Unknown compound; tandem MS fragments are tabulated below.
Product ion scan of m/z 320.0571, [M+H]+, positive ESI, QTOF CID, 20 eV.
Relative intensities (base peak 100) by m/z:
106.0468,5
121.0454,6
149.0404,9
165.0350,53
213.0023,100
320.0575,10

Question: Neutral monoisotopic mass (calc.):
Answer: 319.0490
Question: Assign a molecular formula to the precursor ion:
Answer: C13H13F3NO3S+
Question: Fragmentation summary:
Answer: 213.0023 C9H6FO3S+, 106.0468 C4H6F2N+
Question: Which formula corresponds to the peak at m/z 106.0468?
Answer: C4H6F2N+
Question: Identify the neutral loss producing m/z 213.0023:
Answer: C4H7F2N
Question: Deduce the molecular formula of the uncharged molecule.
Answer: C13H12F3NO3S
Question: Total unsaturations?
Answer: 7
Question: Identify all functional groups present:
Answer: sulfonamide; benzene ring; pyrrolidine; furan; aryl fluoride
Question: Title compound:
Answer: (3R,4S)-3,4-difluoro-1-[(5-fluoro-3-methyl-1-benzofuran-2-yl)sulfonyl]pyrrolidine
Question: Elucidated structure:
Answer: Cc1c(S(=O)(=O)N2CC(F)C(F)C2)oc2ccc(F)cc12
